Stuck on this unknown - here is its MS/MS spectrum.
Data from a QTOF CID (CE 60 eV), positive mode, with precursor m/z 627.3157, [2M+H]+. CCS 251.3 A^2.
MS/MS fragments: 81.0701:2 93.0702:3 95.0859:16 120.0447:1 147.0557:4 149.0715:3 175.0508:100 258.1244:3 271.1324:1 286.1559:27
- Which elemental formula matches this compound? C16H19N5O2
- Identify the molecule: 6-[4-methoxy-3-(1H-1,2,3,4-tetrazol-1-yl)benzoyl]-6-azaspiro[3.4]octane
- Structural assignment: COc1ccc(C(=O)N2CCC3(CCC3)C2)cc1-n1cnnn1
